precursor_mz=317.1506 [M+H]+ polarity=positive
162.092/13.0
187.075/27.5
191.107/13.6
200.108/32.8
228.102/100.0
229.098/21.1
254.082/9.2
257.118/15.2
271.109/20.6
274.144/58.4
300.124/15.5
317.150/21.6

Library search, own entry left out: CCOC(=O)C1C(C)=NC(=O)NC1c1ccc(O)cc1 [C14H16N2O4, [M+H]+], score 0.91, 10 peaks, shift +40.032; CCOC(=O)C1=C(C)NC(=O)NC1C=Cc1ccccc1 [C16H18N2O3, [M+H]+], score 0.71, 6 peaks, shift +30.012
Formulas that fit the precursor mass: C10H17F5N6 (-0.5 ppm), C10H26ClN4O3P (+0.7 ppm), C17H20N2O4 (+3.2 ppm), C17H20F4O (-5.4 ppm), C12H26FO6P (-5.6 ppm); 46 CHNOPSFCl formulas within 10 ppm
What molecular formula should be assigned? C17H20N2O4
Fragment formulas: 300.124 C17H18NO4+; 274.144 C16H20NO3+; 271.109 C15H15N2O3+; 257.118 C16H17O3+; 229.098 C13H13N2O2+; 228.102 C14H14NO2+; 200.108 C13H14NO+; 187.075 C12H11O2+
Structure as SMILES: C=CCOc1ccc(C2NC(=O)NC(C)=C2C(=O)OCC)cc1
Which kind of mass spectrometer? Bruker timsTOF Pro 2
CE: 20 eV
Collision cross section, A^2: 181.9
